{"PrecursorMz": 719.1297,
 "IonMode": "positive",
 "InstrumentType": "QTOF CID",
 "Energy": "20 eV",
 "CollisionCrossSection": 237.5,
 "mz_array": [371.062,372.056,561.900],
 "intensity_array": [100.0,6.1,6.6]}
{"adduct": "[2M+Na]+", "formula": "C15H16N4O2S2"}
